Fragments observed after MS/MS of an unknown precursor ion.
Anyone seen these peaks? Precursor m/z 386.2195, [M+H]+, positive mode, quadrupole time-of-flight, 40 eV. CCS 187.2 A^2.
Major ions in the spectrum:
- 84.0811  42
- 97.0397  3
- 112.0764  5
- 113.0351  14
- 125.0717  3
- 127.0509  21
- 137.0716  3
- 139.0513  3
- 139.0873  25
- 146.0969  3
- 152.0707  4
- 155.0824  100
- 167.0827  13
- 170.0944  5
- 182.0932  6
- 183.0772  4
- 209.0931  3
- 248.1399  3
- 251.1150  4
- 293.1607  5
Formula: C20H27N5O3
Smiles: CC(C)c1noc(CCNC(=O)N(C)C2CCCN(c3ccccc3)C2=O)n1
